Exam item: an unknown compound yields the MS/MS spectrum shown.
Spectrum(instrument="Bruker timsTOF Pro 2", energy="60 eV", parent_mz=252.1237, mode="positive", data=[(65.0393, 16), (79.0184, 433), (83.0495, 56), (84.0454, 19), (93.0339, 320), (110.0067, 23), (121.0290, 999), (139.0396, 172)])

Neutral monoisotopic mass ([M+H]+): 252.1237 - 1.0073 = 251.1164 Da
Within 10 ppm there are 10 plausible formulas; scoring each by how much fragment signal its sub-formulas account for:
C10H18FNO5 -1.9 ppm, 63%
C13H17NO4 +2.7 ppm, 99%
C14H13N5 -2.7 ppm, 40%
C11H14FN5O -7.2 ppm, 99%
Tie-break: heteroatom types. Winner C13H17NO4 (+2.7 ppm, RDBE 6); runner-up C11H14FN5O needs more element kinds.
Fragment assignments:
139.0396 C7H7O3+, loss of C6H11NO
121.0290 C7H5O2+, loss of C6H13NO2
93.0339 C6H5O+, loss of C7H13NO3
83.0495 C5H7O+, loss of C8H11NO3
79.0184 C5H3O+, loss of C8H15NO3
Observed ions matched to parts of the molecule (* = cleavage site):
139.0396 *Cc1cc(C(=O)O)c(C)o1
121.0290 *Cc1cc(C(*)=O)c(C)o1
93.0339 *Cc1cc(*)c(C)o1
83.0495 *C(=O)C1CC1C
Conclusion: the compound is Cc1oc(CN(C)C(=O)C2CC2C)cc1C(=O)O, formula C13H17NO4.
No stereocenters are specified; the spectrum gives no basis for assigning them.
